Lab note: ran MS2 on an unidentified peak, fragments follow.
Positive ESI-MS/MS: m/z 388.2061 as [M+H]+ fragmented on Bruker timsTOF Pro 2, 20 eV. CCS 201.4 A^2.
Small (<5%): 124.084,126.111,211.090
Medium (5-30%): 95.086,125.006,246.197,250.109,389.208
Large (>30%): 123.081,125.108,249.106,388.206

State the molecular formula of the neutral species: C21H29N3O2S
Structure, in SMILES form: s1c(C)ccc1C(=O)N1CCN(C2CN(C(=O)C34CCCCC3C4)C2)CC1
